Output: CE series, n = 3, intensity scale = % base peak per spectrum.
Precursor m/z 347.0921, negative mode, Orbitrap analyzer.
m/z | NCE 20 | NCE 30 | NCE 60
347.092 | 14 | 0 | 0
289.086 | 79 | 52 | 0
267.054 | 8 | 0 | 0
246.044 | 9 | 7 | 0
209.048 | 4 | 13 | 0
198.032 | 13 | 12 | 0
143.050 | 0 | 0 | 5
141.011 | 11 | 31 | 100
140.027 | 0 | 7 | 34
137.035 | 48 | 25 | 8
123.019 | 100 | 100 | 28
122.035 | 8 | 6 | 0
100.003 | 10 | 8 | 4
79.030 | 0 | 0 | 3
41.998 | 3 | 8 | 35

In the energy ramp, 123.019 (C5H3N2O2-) starts as the base peak and 141.011 (C7H6ClO-) ends as it.
- Ion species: [M-H]-
- Peak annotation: 289.086 C14H14ClN4O-; 209.048 C10H10ClN2O-; 198.032 C9H9ClNO2-; 141.011 C7H6ClO-; 140.027 C7H7ClN-; 123.019 C5H3N2O2-; 41.998 CNO-
- Chemical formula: C16H17ClN4O3
- Structure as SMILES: Cc1cc(OCC(=O)NCCNC(=O)c2cnccn2)ccc1Cl
